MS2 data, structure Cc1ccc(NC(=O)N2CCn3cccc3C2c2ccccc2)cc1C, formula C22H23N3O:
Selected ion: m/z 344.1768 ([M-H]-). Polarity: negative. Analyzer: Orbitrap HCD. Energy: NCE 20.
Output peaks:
strong (>30%): 344.1756 189.1022 120.0812
medium (5-30%): 119.0607 146.0599 195.0916 197.1068
